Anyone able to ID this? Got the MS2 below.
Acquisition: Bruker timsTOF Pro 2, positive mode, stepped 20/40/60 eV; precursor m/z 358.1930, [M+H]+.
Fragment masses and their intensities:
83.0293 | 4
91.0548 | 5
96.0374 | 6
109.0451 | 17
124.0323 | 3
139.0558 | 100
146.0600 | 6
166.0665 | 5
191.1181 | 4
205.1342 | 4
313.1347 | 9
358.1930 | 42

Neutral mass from [M+H]+: 358.1930 - 1.0073 = 357.1857 Da.
46 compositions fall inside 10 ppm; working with C20H24FN3O2 (+1.3 ppm; RDBE 10).
My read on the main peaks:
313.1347 C18H18FN2O2+, loss of dimethylamine or ethylamine (C2H7N)
166.0665 C9H9FNO+, loss of C11H16N2O
146.0600 C9H8NO+, loss of C11H17FN2O
139.0558 C8H8FO+, loss of C12H17N3O
109.0451 C7H6F+, loss of C13H19N3O2; fluorobenzyl
96.0374 C6H5F+, loss of C14H20N3O2
83.0293 C5H4F+, loss of C15H21N3O2
Output: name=(4S,5R)-1-ethyl-4-({[(2-fluoro-3-methoxyphenyl)methyl]amino}methyl)-5-(pyridin-3-yl)pyrrolidin-2-one; formula=C20H24FN3O2; smiles=CCN1C(=O)CC(CNCc2cccc(OC)c2F)C1c1cccnc1
